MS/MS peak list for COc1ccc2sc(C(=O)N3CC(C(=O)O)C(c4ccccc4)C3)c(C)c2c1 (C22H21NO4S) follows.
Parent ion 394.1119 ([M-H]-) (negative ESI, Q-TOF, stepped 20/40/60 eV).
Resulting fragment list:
(117.0707,195) C9H9-
(161.0070,151) C9H5OS-
(162.0143,654) C9H6OS-
(177.0378,1000) C10H9OS-
(220.0436,69) C11H10NO2S-
(350.1230,279) C21H20NO2S-
(394.1123,839) C22H20NO4S-
CCS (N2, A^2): 203.2
